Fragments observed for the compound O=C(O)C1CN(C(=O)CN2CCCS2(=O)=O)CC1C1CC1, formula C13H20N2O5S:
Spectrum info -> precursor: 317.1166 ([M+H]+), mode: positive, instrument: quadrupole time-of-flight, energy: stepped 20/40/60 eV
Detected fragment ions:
**+++ (> 30 %)** 134.0274,317.1164
**++ (5–30 %)** 168.1024,299.1064
**+ (≤ 5 %)** 70.0657,138.0919,150.0922,156.1024,178.0869
CCS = 172.1
